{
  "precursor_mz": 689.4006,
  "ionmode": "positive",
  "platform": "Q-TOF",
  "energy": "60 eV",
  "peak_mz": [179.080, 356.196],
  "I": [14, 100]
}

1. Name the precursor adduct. [2M+Na]+
2. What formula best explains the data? C18H27N3O3
3. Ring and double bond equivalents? 7
4. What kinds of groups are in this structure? amide; methoxy; urea; benzene ring; pyrrolidine
5. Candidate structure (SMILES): COc1ccc(C2CCCN2C(=O)NCCNC(=O)C(C)C)cc1
6. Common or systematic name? N-(2-{[2-(4-methoxyphenyl)pyrrolidine-1-carbonyl]amino}ethyl)-2-methylpropanamide
